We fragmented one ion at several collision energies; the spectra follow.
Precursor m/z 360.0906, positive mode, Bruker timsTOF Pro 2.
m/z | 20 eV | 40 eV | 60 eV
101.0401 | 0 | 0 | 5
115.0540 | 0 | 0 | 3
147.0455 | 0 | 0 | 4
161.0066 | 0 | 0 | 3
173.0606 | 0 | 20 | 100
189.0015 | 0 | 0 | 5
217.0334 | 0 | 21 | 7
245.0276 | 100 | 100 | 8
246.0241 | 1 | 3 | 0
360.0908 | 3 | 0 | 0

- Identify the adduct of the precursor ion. [M+H]+
- So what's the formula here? C18H17NO5S
- What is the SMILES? O=C(O)C1CCCN1C(=O)c1ccc(-c2ccc3c(c2)OCCO3)s1
